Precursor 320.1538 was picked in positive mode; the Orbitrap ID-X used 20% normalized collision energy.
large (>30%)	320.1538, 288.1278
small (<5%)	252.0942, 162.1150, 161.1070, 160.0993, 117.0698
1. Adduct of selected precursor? [M+H]+
2. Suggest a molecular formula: C15H21N5OS
3. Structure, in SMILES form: COC(C)c1nsc(NCc2ccnc(N3CCCC3)c2)n1
